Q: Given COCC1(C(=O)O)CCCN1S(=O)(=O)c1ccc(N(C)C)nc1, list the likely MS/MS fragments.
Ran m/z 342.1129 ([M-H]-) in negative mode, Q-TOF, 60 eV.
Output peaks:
121.0774[1000]
78.0380[70]
105.0453[56]
141.9944[29]
185.0329[26]
141.9995[21]
Ion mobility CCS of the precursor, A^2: 179.1
